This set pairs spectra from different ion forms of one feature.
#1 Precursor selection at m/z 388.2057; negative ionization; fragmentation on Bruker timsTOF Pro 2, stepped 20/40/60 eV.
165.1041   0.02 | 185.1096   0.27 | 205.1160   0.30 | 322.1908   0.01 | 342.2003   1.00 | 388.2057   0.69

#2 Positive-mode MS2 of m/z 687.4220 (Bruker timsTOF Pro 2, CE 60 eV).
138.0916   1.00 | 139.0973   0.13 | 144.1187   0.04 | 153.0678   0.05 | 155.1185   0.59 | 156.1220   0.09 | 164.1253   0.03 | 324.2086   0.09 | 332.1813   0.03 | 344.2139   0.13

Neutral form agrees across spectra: 343.2075 from 388.2057 as [M+HCOO]-, 343.2074 from 687.4220 as [2M+H]+.
Question: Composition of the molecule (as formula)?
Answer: C17H27F2N3O2
Question: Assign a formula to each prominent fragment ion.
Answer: from the [2M+H]+ precursor, 344.2139 C17H28F2N3O2+; 324.2086 C17H27FN3O2+; 155.1185 C8H15N2O+; 144.1187 C8H15FN+; 138.0916 C8H12NO+
Question: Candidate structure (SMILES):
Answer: CC(NC(=O)NC1CC(=O)N2CCCCC12)C1CCC(F)(F)CC1
